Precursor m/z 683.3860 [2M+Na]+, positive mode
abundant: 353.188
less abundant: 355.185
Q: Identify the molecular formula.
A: C16H30N2O3S
Q: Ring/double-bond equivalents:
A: 3
Q: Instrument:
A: Bruker timsTOF Pro 2
Q: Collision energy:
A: 40 eV
Q: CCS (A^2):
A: 266.6
